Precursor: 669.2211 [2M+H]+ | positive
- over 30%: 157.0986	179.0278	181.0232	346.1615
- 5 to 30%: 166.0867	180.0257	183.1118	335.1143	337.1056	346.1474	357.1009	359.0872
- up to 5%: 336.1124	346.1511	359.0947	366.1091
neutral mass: 334.1084
formula: C17H19ClN2O3
name: N-[1-(5-chloro-1-benzofuran-2-yl)ethyl]-1-ethyl-5-oxopyrrolidine-3-carboxamide
smiles: CCN1CC(C(=O)NC(C)c2cc3cc(Cl)ccc3o2)CC1=O
instrument: Bruker timsTOF Pro 2
collision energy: 40 eV
ccs: 244.9
